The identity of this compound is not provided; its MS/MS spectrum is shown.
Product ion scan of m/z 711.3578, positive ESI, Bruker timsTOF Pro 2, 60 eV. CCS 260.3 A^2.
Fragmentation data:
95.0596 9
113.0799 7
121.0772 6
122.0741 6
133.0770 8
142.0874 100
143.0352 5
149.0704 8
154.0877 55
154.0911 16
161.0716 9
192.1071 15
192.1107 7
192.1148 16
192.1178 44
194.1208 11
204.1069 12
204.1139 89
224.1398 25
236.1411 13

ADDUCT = [2M+H]+
FORMULA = C17H21N7O2
SMILES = COCCN1C(=O)CC(CNc2cnc(C#N)cn2)C1c1cnn(C)c1
